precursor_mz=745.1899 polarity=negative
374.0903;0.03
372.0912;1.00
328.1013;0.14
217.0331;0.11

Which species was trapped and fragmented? [2M-H]-
Proposed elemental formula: C19H19NO5S
Which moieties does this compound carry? carboxylic acid; amide; benzene ring; piperidine; thiophene
Which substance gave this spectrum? 1-[5-(2,3-dihydro-1,4-benzodioxin-6-yl)thiophene-2-carbonyl]piperidine-3-carboxylic acid
Assigned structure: O=C(O)C1CCCN(C(=O)c2ccc(-c3ccc4c(c3)OCCO4)s2)C1
MS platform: Bruker timsTOF Pro 2
Which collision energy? 40 eV
Collision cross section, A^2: 264.3
